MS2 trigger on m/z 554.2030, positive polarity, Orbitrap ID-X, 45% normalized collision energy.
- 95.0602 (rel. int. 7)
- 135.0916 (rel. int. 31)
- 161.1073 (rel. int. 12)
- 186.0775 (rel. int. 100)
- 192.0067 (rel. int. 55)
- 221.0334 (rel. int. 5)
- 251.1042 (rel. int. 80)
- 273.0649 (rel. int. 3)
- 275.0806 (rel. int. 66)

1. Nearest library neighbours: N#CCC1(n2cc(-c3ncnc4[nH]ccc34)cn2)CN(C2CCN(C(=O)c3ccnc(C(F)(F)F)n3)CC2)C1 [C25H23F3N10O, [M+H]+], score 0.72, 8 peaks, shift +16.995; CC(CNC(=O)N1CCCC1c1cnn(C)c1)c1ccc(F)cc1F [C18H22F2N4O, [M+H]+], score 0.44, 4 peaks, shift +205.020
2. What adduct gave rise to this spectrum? [M+H]+
3. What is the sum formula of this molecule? C26H23F4N9O
4. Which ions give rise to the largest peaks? 275.0806 C12H11F4N2O+, 273.0649 C12H9F4N2O+, 221.0334 C8H5F4N2O+, 192.0067 C7H2F4NO+, 186.0775 C9H8N5+, 161.1073 C10H13N2+, 135.0916 C8H11N2+, 95.0602 C5H7N2+
5. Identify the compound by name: Itacitinib
6. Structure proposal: N#CCC1(n2cc(-c3ncnc4[nH]ccc34)cn2)CN(C2CCN(C(=O)c3ccnc(C(F)(F)F)c3F)CC2)C1
